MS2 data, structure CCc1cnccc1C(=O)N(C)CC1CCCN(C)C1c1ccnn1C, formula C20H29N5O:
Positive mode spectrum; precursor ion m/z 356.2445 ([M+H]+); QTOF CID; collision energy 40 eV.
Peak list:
peaks = [
    (95.062,14,"C5H7N2+"),
    (96.081,10,"C6H10N+"),
    (97.089,13,"C6H11N+"),
    (106.066,21,"C7H8N+"),
    (108.082,3,"C7H10N+"),
    (110.097,63,"C7H12N+"),
    (134.061,100,"C8H8NO+"),
    (135.092,22,"C8H11N2+"),
    (149.108,3,"C9H13N2+"),
    (161.108,11,"C10H13N2+"),
    (192.150,26,"C11H18N3+"),
    (325.202,3,"C19H25N4O+")
]
